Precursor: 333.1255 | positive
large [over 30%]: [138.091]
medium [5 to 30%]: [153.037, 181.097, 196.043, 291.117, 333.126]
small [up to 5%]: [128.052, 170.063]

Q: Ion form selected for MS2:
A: [M+H]+
Q: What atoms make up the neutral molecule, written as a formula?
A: C17H20N2O3S
Q: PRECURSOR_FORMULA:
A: C17H21N2O3S+
Q: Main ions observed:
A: 291.117 C15H19N2O2S+, 196.043 C9H10NO2S+, 181.097 C9H13N2O2+, 153.037 C8H9OS+, 138.091 C8H12NO+
Q: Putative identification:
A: 1-(2-(5-acetylthiophen-2-yl)ethyl)-3-(4-ethoxyphenyl)urea
Q: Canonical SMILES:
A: C(C)(=O)c1ccc(CCNC(=O)Nc2ccc(OCC)cc2)s1
Q: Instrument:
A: Orbitrap ID-X
Q: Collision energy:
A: NCE 15%
